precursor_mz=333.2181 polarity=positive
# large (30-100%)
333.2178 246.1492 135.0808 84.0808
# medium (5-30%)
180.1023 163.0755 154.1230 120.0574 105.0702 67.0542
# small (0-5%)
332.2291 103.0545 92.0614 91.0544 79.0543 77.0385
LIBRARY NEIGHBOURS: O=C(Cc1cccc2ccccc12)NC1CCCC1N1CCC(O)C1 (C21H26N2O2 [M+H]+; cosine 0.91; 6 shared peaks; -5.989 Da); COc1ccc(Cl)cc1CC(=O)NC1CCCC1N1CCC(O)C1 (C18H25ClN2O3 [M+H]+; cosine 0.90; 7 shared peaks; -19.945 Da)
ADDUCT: [M+H]+
NEUTRAL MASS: 332.2100
CANDIDATE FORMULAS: C19H28N2O3 (+2.5 ppm), C9H26F2N8O3 (+3.7 ppm), C13H29N6O2P (+5.6 ppm), C19H28F4 (-5.7 ppm); 19 CHNOPSFCl formulas within 10 ppm
FORMULA: C19H28N2O3
DIAGNOSTIC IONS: 91.0544 = benzyl/tropylium
GROUPS: amide; alcohol; methoxy; tertiary amine; benzene ring; pyrrolidine
NAME: N-[(1R,2S)-2-(3-hydroxypyrrolidin-1-yl)cyclopentyl]-2-(3-methoxy-4-methylphenyl)acetamide
SMILES: COc1cc(CC(=O)NC2CCCC2N2CCC(O)C2)ccc1C
INSTRUMENT: Bruker timsTOF Pro 2
COLLISION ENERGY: stepped 20/40/60 eV
CCS: 187.5
